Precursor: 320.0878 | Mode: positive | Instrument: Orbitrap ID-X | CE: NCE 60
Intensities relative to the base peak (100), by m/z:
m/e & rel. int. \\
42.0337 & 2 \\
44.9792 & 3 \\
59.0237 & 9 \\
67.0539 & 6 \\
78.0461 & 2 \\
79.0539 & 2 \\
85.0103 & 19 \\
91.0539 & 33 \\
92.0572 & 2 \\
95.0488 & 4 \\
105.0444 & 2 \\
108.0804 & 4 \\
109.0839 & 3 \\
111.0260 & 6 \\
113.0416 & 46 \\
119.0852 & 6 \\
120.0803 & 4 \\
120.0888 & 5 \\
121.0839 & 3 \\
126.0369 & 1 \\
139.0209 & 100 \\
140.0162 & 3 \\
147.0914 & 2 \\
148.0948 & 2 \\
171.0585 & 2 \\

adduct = [M+H]+
formula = C15H17N3OS2
smiles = c1c(C(=O)NNC(=S)NCc2ccccc2)csc1CC
name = N-benzyl-2-[(5-ethyl-3-thienyl)carbonyl]hydrazinecarbothioamide
